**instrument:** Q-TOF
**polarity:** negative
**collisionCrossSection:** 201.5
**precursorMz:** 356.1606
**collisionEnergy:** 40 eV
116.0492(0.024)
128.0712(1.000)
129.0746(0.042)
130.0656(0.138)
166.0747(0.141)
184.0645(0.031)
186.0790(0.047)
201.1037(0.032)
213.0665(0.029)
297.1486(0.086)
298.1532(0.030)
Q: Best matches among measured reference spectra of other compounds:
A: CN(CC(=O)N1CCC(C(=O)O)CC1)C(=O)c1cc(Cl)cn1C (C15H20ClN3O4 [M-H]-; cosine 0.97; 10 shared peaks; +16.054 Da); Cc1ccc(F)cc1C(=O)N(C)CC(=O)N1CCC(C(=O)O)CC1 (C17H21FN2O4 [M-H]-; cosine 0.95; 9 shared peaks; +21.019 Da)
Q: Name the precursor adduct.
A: [M-H]-
Q: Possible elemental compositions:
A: C14H24ClN7O2 (-0.3 ppm), C19H23N3O4 (-2.7 ppm), C17H28NO5P (-7.4 ppm); 54 CHNOPSFCl formulas within 10 ppm
Q: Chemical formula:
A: C19H23N3O4
Q: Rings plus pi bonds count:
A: 10
Q: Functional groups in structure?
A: carboxylic acid; amide; benzene ring; indole; piperidine
Q: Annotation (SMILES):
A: c1cccc2cc(C(=O)N(C)CC(=O)N3CCC(C(=O)O)CC3)n(C)c12
